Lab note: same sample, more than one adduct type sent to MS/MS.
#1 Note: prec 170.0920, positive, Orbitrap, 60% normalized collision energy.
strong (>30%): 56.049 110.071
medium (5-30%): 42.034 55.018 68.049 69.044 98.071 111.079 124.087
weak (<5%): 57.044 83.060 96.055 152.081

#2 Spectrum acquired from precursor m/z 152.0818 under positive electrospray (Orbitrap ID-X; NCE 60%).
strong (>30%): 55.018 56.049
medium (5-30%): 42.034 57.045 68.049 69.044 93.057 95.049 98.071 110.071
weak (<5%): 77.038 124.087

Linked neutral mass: 169.0847 from 170.0920 as [M+H]+; 169.0851 from 152.0818 as [M+H-H2O]+
- Anyone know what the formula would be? C7H11N3O2
- Assign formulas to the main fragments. from the [M+H-H2O]+ precursor, 124.087 C6H10N3+; 110.071 C5H8N3+; 98.071 C4H8N3+; 55.018 C3H3O+
- Any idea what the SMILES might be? Cc1nnc(CCC(=O)O)n1C
